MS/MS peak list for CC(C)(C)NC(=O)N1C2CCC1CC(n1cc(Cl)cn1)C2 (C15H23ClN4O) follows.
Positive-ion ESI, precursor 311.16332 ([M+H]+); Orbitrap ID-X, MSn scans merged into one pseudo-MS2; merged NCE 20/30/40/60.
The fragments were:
large (over 30%) at m/z 238.07408 [C11H13ClN3O+] 110.09620 [C7H12N+] 93.06965 [C7H9+] 212.09481 [C10H15ClN3+] 91.05404 [C7H7+] 255.10047 [C11H16ClN4O+] 67.05405 [C5H7+].
medium (5 to 30%) at m/z 77.03844 [C6H5+].
